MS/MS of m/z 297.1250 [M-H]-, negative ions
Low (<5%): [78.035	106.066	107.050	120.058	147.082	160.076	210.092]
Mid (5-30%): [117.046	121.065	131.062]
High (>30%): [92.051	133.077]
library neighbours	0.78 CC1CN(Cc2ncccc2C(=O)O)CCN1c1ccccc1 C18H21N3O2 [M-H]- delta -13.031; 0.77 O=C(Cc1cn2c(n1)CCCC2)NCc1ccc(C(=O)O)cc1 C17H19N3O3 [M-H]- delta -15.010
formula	C17H18N2O3
smiles	Cc1ccc2c(c1)CN(Cc1ncccc1C(=O)O)CCO2
instrument	Bruker timsTOF Pro 2
collision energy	40 eV
ccs	172.8
